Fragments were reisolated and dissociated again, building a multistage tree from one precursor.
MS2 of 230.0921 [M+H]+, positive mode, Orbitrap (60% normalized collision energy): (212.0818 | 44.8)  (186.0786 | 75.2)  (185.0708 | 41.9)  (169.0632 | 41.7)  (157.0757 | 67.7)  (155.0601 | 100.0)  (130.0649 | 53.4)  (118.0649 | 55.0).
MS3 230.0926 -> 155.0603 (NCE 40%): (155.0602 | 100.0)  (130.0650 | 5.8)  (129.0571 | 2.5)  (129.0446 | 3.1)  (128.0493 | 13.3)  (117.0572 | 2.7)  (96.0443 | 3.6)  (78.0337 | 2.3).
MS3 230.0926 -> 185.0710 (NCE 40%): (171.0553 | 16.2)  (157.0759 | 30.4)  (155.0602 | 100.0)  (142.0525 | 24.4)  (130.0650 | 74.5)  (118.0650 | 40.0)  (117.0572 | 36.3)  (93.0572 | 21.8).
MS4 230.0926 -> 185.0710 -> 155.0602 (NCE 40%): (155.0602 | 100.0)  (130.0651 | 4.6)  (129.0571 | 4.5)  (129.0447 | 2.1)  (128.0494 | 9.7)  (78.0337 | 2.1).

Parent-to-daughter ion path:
C12H12N3O2+ -(C2H5NO2)-> C10H7N2+
C12H12N3O2+ -(CH3NO)-> C11H9N2O+ -(CH2O)-> C10H7N2+
Composition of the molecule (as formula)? C12H11N3O2
What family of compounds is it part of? Organoheterocyclic compounds / Pyridines and derivatives
Known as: (E)-4-Methoxy(2,2'-bipyridine)-6-carboxaldehyde oxime
Deduced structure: COc1cc(C=NO)nc(-c2ccccn2)c1
Family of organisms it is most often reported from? Streptomycetaceae
